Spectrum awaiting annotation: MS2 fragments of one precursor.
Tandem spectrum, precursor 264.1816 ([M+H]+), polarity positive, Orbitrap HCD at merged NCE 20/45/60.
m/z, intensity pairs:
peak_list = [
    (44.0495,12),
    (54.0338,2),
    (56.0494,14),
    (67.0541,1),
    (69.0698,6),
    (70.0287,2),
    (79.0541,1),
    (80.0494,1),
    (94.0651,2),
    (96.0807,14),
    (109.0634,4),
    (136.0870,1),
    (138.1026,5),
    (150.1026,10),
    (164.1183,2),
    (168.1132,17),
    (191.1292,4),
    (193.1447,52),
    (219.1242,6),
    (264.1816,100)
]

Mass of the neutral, [M+H]+ basis: 264.1816 - 1.0073 = 263.1743 Da
The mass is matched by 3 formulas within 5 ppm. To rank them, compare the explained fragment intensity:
C13H21N5O -1.1 ppm, 100%
C13H29NS2 +0.7 ppm, 24%
C12H25NO5 +4.0 ppm, 21%
Evidence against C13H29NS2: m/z 193.1447 is matched only by C10H17N4+ from C13H21N5O.
Top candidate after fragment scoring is C13H21N5O at -1.1 ppm with RDBE 6.
Interpreting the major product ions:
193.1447 C10H17N4+, loss of C3H5NO
150.1026 C8H12N3+, loss of C5H10N2O
69.0698 C5H9+, loss of C8H13N5O
56.0494 C3H6N+, loss of C10H16N4O
44.0495 C2H6N+, loss of C11H16N4O
Substructure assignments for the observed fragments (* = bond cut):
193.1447 *N1CCn2c(nnc2C2CCCC2)C1
69.0698 *C1CCCC1
Everything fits CCNC(=O)N1CCn2c(nnc2C2CCCC2)C1, a C13H21N5O molecule.
